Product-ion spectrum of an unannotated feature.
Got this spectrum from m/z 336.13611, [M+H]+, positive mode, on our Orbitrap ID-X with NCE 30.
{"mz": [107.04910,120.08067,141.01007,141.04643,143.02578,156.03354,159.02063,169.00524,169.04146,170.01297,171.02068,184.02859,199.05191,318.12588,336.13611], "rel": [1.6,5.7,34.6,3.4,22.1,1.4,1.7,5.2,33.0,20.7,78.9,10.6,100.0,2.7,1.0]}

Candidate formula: C18H22ClNO3. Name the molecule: 2-[(5-chloro-2-ethoxy-3-methoxybenzyl)amino]-1-phenylethanol. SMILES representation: CCOc1c(CNCC(O)c2ccccc2)cc(Cl)cc1OC.
